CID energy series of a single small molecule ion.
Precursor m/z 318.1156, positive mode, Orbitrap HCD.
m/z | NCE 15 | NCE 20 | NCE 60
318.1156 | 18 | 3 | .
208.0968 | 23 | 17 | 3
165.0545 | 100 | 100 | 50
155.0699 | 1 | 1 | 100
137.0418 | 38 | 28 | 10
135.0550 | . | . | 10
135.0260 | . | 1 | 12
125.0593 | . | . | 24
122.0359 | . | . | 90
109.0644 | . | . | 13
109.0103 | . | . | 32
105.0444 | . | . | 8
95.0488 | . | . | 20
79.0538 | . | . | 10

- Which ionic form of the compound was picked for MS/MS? [M+H]+
- Annotate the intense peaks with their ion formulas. 208.0968 C11H14NO3+, 165.0545 C9H9O3+, 137.0418 C8H9S+, 135.0260 C8H7S+, 125.0593 C7H9O2+, 122.0359 C7H6O2+, 109.0644 C7H9O+, 109.0103 C6H5S+
- State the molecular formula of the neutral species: C17H19NO3S
- SMILES: COc1cc(OC)cc(C(=O)NCCSc2ccccc2)c1
